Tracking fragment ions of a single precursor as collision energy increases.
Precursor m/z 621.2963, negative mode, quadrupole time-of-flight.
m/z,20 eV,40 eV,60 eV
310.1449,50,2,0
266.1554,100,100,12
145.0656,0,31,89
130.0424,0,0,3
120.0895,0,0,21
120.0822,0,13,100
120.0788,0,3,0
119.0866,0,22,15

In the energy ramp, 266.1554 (C18H20NO-) starts as the base peak and 120.0822 (C8H10N-) ends as it.
{"adduct": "[2M-H]-", "formula": "C19H21NO3", "smiles": "CCc1ccccc1CC(=O)Nc1cccc(C(C)C(=O)O)c1"}
